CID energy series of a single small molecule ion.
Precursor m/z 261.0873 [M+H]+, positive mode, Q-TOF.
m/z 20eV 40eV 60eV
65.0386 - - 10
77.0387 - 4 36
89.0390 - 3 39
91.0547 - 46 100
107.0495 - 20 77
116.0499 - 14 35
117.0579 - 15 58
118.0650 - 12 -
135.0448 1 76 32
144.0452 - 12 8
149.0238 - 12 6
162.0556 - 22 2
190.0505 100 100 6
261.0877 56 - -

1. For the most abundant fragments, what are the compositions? 190.0505 C10H8NO3+; 162.0556 C9H8NO2+; 144.0452 C9H6NO+; 118.0650 C8H8N+; 117.0579 C8H7N+; 116.0499 C8H6N+; 107.0495 C7H7O+; 89.0390 C7H5+
2. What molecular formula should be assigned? C13H12N2O4
3. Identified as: 1-carbamoylethyl 4-(1,3-oxazol-5-yl)benzoate
4. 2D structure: CC(OC(=O)c1ccc(-c2cnco2)cc1)C(N)=O
